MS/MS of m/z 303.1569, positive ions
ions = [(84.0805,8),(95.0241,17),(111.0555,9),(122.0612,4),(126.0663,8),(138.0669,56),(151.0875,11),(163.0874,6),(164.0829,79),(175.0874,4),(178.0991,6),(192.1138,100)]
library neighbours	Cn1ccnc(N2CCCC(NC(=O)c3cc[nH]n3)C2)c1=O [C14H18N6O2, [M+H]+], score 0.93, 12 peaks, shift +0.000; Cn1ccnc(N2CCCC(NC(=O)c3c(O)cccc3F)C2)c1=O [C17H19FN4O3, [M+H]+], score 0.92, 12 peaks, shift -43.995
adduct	[M+K]+
formula	C14H24N4O
precursor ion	C14H24KN4O+
fragments	192.1138 C10H14N3O+, 164.0829 C8H15KN+, 138.0669 C6H8N3O+, 111.0555 C5H7N2O+, 95.0241 C4H3N2O+
smiles	Cn1cc(C(=O)NCCNC2CCCCCC2)cn1
instrument	Bruker timsTOF Pro 2
collision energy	40 eV
ccs	167.0
